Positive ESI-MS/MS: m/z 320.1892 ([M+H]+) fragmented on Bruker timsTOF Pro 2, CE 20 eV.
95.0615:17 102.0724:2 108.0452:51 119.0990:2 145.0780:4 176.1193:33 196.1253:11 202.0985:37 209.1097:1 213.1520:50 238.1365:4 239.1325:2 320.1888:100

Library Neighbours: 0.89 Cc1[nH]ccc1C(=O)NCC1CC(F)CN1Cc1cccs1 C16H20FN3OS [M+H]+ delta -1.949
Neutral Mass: 319.1808
Formula: C16H22FN5O
Fragments: 238.1365 C12H17FN3O+; 213.1520 C10H18FN4+; 202.0985 C11H12N3O+; 196.1253 C10H15FN3+; 145.0780 C6H10FN2O+; 108.0452 C6H6NO+
Smiles: Cc1[nH]ccc1C(=O)NCC1CC(F)CN1Cc1ccnn1C
